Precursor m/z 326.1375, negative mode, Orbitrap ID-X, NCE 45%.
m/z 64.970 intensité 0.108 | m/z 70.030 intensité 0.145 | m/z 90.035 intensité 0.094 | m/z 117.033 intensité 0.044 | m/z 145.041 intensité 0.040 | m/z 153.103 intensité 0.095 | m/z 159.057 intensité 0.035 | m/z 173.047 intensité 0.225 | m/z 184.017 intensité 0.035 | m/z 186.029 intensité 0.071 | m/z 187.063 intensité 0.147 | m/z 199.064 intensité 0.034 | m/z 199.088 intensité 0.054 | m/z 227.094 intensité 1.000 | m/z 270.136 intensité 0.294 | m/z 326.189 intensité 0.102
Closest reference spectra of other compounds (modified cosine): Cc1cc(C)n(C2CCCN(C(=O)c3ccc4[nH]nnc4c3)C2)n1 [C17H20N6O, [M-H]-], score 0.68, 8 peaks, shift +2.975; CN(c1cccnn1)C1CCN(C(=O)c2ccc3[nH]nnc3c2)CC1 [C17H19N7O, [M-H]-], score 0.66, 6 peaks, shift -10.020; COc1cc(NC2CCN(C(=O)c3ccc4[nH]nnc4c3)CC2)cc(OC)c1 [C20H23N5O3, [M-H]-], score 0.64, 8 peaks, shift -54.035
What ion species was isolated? [M-H]-
Which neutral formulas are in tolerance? C12H26FN3O2S2 (-0.8 ppm), C15H17N7O2 (+1.2 ppm), C10H20F3N7S (-1.6 ppm), C9H23Cl2N9 (-1.7 ppm), C14H21F4NO3 (-3.0 ppm); 22 CHNOPSFCl formulas within 5 ppm
MolecularFormula: C15H17N7O2
Fragment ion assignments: 227.094 C12H11N4O-, 187.063 C9H7N4O-, 173.047 C8H5N4O-, 153.103 C8H13N2O-, 117.033 C6H3N3-, 90.035 C6H4N-, 70.030 C3H4NO-
Neutral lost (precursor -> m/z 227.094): C3H5N3O
